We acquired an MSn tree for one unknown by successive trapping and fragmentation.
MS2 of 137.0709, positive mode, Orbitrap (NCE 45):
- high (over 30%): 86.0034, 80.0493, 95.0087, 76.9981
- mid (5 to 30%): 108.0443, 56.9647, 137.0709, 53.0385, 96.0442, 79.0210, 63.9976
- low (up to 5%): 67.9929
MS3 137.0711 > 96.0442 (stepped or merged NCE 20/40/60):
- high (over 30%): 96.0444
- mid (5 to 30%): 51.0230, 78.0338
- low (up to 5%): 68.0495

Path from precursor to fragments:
C7H9N2O+ -(C2H3N)-> C5H6NO+
adduct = [M+H]+
formula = C7H8N2O
name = N-Methylnicotinamide
smiles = N(C)C(=O)c1cccnc1
